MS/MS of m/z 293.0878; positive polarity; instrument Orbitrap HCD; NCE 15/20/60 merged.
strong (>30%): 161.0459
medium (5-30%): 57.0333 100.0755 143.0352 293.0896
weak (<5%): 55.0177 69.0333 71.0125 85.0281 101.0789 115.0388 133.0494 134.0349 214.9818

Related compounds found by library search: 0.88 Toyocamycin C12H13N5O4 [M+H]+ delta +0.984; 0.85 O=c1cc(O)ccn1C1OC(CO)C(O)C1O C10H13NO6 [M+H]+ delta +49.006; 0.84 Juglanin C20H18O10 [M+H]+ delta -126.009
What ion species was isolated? [M+H]+
Formula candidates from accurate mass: C12H12N4O5 (-0.8 ppm), C11H20Cl2F2O2 (-1.1 ppm), C13H13FN4OS (+3.8 ppm); 24 CHNOPSFCl formulas within 5 ppm
Deduce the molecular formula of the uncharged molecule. C12H12N4O5
Neutral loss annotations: C5H8O4 (an anhydropentose) to 161.0459
How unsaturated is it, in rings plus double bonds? 9
Any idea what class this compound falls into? Pyrrolopyrimidine nucleosides and nucleotides
Identify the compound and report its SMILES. N#Cc1cn(C2OC(CO)C(O)C2O)c2nc[nH]c(=O)c12
Identify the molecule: Jaspamycin
